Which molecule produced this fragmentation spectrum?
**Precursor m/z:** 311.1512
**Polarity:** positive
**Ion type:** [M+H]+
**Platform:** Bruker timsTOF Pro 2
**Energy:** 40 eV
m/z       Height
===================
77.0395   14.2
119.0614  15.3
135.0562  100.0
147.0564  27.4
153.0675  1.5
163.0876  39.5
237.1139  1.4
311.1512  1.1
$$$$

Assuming [M+H]+, what neutral mass results? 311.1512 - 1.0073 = 310.1439 Da.
Formula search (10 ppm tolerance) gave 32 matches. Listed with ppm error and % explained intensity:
C14H19FN4O3 -0.6 ppm, 99%
C15H23N2O3P -2.3 ppm, 99%
C17H18N4O2 +3.1 ppm, 99%
Equal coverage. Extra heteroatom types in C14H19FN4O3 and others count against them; C17H18N4O2 stands (+3.1 ppm, RDBE 11).
Breaking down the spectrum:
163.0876 C9H11N2O+, loss of C8H8N2O
147.0564 C8H7N2O+, loss of C9H12N2O
135.0562 C7H7N2O+, loss of C10H12N2O
119.0614 C7H7N2+, loss of C10H12N2O2
77.0395 C6H5+, loss of C11H14N4O2; phenyl
The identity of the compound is CCn1nc(C2CC2)cc1C(=O)N1CC(=O)Nc2ccccc21, formula C17H18N4O2.
